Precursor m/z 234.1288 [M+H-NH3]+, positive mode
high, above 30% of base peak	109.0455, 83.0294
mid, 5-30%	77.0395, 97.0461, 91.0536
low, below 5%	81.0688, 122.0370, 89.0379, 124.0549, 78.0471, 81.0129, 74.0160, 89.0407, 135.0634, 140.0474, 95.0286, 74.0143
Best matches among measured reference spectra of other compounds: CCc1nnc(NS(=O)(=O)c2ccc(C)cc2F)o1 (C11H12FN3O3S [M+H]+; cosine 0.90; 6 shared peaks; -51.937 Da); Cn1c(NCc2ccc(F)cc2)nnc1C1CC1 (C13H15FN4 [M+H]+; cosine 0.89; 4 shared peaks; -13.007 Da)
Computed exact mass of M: 250.1481
Give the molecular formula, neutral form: C14H19FN2O
What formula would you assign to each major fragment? 109.0455 C7H6F+, 97.0461 C6H6F+, 91.0536 C7H7+
Compound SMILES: NC(=O)C1CCCCC1NCc1ccccc1F
Which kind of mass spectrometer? Bruker timsTOF Pro 2
Collision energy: 60 eV
CCS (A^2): 150.6
